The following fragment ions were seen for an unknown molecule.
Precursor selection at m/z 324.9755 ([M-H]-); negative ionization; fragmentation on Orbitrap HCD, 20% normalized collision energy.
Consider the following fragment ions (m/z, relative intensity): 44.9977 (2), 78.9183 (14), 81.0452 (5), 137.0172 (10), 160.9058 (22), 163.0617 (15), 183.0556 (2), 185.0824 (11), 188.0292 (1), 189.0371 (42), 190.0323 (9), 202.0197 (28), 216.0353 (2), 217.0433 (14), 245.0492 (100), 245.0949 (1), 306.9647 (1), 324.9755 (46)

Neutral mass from [M-H]-: 324.9755 + 1.0073 = 325.9828 Da.
Allowing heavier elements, C11H11BrN4OS fits at -2.8 ppm (RDBE 8).
Fragment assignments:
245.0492 C11H9N4OS-, loss of hydrogen bromide (BrH)
163.0617 C7H7N4O-, loss of C4H3BrS
160.9058 C4H2BrS-, loss of C7H8N4O
137.0172 C6H5N2S-, loss of C5H5BrN2O
81.0452 C4H5N2-, loss of C7H5BrN2OS
78.9183 Br-, loss of C11H10N4OS; bromide
Assign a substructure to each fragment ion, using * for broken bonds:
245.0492 *c1ccc(C(C)=NNC(=O)c2cc(C)[nH]n2)s1
163.0617 *C(C)=NNC(=O)c1cc(C)[nH]n1
160.9058 *c1ccc(Br)s1
137.0172 *NN=C(C)c1ccc(*)s1
Hence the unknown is s1c(Br)ccc1C(C)=NNC(=O)c1cc(C)[nH]n1, corresponding to C11H11BrN4OS.
